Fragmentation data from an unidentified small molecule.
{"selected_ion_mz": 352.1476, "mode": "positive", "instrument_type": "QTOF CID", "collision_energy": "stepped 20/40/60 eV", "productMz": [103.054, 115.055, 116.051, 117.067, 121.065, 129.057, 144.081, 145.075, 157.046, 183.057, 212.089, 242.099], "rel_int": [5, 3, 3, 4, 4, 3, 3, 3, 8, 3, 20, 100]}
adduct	[M+H]+
formula	C17H19F2N3O3
smiles	FC(F)Oc1cccc(C2CN(Cc3nc(C4CC4)no3)CCO2)c1
